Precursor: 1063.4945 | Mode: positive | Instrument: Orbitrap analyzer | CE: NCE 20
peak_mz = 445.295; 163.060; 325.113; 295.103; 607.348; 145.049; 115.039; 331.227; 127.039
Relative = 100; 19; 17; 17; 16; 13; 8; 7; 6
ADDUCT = [M+H]+
FORMULA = C50H78O24
FRAGMENTS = 607.348 C33H51O10+; 445.295 C27H41O5+; 325.113 C12H21O10+; 163.060 C6H11O5+; 145.049 C6H9O4+
CLASS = Steroids and steroid derivatives / Steroidal glycosides
SMILES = CC1CCC2(OC1)OC1CC3C4CCC5CC(OC6OC(CO)C(OC7OC(CO)C(O)C(OC8OCC(O)C(O)C8O)C7OC7OC(CO)C(O)C(O)C7O)C(O)C6O)C(O)CC5(C)C4=CC(=O)C3(C)C1C2C
MAIN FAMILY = Asparagaceae
